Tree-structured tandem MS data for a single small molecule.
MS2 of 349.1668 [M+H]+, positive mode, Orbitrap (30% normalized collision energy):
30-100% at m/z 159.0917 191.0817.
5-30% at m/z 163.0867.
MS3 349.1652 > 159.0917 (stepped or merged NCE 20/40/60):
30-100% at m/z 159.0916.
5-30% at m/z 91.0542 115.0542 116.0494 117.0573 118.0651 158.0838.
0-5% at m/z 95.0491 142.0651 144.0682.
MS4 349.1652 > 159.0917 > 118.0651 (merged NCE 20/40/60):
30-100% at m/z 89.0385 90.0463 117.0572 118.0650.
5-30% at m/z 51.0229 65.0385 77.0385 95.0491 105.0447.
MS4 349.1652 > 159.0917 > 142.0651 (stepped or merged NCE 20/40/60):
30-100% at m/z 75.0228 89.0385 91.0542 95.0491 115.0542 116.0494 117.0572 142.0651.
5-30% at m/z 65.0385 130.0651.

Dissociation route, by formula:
C20H21N4O2+ -(C10H10N2O2)-> C10H11N2+ -(C2H3N)-> C8H8N+
C20H21N4O2+ -(C10H10N2O2)-> C10H11N2+ -(H3N)-> C10H8N+
- Anyone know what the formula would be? C20H20N4O2
- Compound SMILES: Cc1cc(NC(=O)C(C)n2nc3c(cc2=O)CCC3)c2ccccc2n1
